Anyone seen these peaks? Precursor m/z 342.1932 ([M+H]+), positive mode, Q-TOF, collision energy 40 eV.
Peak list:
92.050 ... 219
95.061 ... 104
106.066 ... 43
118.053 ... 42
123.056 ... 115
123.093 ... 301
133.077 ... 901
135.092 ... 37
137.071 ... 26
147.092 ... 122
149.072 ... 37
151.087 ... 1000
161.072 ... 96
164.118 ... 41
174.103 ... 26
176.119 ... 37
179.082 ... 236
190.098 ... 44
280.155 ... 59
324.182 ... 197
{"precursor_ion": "C18H24N5O2+", "formula": "C18H23N5O2", "smiles": "Cn1cc(C(=O)Nc2ccc(N3CCCC3)cn2)c(C2CCOC2)n1", "name": "1-methyl-3-(oxolan-3-yl)-N-[5-(pyrrolidin-1-yl)pyridin-2-yl]-1H-pyrazole-4-carboxamide"}
